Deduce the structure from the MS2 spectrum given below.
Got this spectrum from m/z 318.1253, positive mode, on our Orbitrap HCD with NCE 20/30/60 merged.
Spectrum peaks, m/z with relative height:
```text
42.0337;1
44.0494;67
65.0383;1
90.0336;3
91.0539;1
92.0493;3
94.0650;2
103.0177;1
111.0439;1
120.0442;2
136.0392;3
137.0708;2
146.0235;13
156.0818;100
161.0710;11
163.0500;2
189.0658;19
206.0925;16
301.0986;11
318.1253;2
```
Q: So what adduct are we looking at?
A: [M+H]+
Q: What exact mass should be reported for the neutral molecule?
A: 317.1176
Q: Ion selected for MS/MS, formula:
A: C16H17FN3O3+
Q: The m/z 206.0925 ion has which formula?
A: C10H12N3O2+
Q: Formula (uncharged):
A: C16H16FN3O3
Q: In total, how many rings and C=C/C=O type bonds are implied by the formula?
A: 10
Q: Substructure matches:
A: amide; urea; benzene ring; aryl fluoride
Q: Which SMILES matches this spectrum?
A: NC(=O)c1cccc(NC(=O)NCCOc2ccc(F)cc2)c1
